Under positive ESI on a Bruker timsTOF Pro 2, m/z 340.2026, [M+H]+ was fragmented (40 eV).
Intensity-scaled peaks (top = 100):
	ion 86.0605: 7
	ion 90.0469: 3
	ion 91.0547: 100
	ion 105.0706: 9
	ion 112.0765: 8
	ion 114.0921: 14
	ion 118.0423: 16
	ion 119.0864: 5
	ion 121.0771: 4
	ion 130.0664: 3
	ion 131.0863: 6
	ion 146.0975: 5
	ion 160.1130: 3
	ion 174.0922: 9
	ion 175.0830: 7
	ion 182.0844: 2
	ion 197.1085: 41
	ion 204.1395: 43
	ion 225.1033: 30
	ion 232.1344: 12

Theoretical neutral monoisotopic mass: 339.1947
Ion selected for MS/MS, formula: C20H26N3O2+
Product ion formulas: 204.1395 C13H18NO+, 197.1085 C13H13N2+, 91.0547 C7H7+
Composition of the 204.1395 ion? C13H18NO+
Product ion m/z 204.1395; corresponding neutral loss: C7H8N2O
Can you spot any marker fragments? 91.0547 = benzyl/tropylium
Write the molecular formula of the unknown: C20H25N3O2
Number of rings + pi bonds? 10
Please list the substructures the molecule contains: amide; aniline nitrogen; benzene ring; pyridine; morpholine
Structure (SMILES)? Cc1ccnc(NCc2ccc(C(=O)N3CC(C)OC(C)C3)cc2)c1
